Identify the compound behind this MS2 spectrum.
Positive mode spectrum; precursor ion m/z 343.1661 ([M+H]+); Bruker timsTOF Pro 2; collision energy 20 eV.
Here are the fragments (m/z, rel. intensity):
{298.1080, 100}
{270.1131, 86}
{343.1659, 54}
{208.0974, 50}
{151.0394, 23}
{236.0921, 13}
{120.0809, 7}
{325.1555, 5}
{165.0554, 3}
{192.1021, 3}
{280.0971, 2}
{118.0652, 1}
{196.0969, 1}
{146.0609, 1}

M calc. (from [M+H]+): 343.1661 - 1.0073 = 342.1588 Da
56 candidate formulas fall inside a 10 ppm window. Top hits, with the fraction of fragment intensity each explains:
C10H24FN6O4P +2.2 ppm, 89%
C19H22N2O4 +2.5 ppm, 99%
C17H24F2N2OS +3.2 ppm, 98%
Result: C19H22N2O4 (+2.5 ppm, RDBE 10). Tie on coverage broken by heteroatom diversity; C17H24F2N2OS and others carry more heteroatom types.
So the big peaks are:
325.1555 C19H21N2O3+, loss of water (H2O)
298.1080 C17H16NO4+, loss of dimethylamine or ethylamine (C2H7N)
270.1131 C16H16NO3+, loss of C3H7NO
236.0921 C12H14NO4+, loss of C7H9N
208.0974 C11H14NO3+, loss of C8H9NO
165.0554 C9H9O3+, loss of C10H14N2O
151.0394 C8H7O3+, loss of C11H16N2O
120.0809 C8H10N+, loss of C11H13NO4
Portions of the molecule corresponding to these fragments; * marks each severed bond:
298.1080 *C(=O)c1cccc(OC)c1OCC(=O)Nc1ccc(C)cc1
270.1131 *c1cccc(OC)c1OCC(=O)Nc1ccc(C)cc1
236.0921 *C(=O)COc1c(OC)cccc1C(=O)N(C)C
208.0974 *COc1c(OC)cccc1C(=O)N(C)C
Solution: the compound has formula C19H22N2O4 and SMILES COc1cccc(C(=O)N(C)C)c1OCC(=O)Nc1ccc(C)cc1.
